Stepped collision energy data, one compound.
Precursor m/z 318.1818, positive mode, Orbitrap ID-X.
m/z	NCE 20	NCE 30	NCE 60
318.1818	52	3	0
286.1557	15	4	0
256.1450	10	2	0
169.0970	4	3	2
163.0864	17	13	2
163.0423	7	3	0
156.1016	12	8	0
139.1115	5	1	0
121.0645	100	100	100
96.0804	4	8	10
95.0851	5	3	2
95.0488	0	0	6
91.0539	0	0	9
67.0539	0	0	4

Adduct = [M+H]+
Formula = C17H23N3O3
Smiles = COCC1(c2nc(Cc3ccc(OC)cc3)no2)CCNCC1
